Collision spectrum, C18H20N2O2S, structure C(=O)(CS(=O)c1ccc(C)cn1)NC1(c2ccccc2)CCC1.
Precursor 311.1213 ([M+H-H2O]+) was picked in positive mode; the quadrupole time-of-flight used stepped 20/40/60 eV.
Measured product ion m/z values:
103.0541 0.15 = C8H7+
105.0699 0.13 = C8H9+
117.0704 0.13 = C9H9+
118.0775 0.19 = C9H10+
126.0372 0.27 = C6H8NS+
130.0656 1.00 = C9H8N+
131.0862 0.13 = C10H11+
141.0702 0.12
143.0733 0.12 = C10H9N+
158.0603 0.17 = C10H8NO+
158.0969 0.58 = C11H12N+
159.0684 0.21 = C10H9NO+
186.0918 0.49 = C12H12NO+
283.0903 0.21 = C16H15N2OS+
294.0942 0.18
311.1210 0.69 = C18H19N2OS+
